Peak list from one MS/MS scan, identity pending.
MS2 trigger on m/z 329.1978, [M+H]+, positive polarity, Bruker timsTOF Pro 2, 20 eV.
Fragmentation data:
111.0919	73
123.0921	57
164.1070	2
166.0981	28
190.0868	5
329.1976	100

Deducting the [M+H]+ adduct from the precursor gives 329.1978 - 1.0073 = 328.1905 Da.
Within 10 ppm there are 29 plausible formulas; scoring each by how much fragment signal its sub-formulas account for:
C11H24N10S -0.3 ppm, 100%
C18H24N4O2 +1.8 ppm, 100%
C13H25ClN8 +4.4 ppm, 100%
C11H21FN10O +6.5 ppm, 100%
C13H22F2N8 -9.2 ppm, 97%
C18H24N4O2 and C11H24N10S explain the fragments about equally well. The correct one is C18H24N4O2 (+1.8 ppm, RDBE 9).
Fragment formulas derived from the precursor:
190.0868 C11H12NO2+, loss of C7H13N3
166.0981 C8H12N3O+, loss of C10H13NO
123.0921 C7H11N2+, loss of C11H14N2O2
111.0919 C6H11N2+, loss of C12H14N2O2
Assign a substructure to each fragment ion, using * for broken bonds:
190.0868 *C(=O)N1CCOC(c2ccccc2)C1
166.0981 *C(=O)NCc1c(C)nn(C)c1C
123.0921 *Cc1c(C)nn(C)c1C
111.0919 *c1c(C)nn(C)c1C
Conclusion: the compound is Cc1nn(C)c(C)c1CNC(=O)N1CCOC(c2ccccc2)C1, formula C18H24N4O2.
